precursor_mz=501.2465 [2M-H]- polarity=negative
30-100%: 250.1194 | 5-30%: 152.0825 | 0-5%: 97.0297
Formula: C12H17N3O3
Precursor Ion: C24H33N6O6-
Groups: carboxylic acid; amide; pyrazole
Smiles: CCCn1nccc1C(=O)NC1CC(C(=O)O)C1
Instrument: Bruker timsTOF Pro 2
Collision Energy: 40 eV
Ccs: 233.2
